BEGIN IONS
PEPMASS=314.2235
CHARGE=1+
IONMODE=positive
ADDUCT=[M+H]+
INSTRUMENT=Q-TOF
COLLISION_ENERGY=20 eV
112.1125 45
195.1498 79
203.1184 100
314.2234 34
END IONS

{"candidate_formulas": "C19H27N3O (+2.6 ppm), C17H32NO2P (-2.7 ppm), C18H32ClNO (-3.3 ppm), C12H24FN9 (+7.5 ppm); 11 CHNOPSFCl formulas within 10 ppm", "formula": "C19H27N3O", "smiles": "CC(CNC(=O)N1CCCC2(CC2)C1)N1CCc2ccccc21"}
